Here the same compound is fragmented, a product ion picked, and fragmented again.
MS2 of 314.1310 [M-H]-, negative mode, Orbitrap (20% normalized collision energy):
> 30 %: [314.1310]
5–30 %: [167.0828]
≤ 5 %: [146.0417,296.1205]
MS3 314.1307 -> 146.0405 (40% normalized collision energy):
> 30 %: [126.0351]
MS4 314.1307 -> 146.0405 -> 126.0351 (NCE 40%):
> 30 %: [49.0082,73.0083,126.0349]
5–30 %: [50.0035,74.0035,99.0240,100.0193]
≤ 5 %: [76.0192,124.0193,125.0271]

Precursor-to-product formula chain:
C17H17FN3O2- -(C8H12N2O2)-> C9H5FN- -(FH)-> C9H4N-
{"formula": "C17H18FN3O2", "smiles": "c1nc2ccc(F)cc2cc1C(=O)NC1(C(N)=O)CCCCC1"}
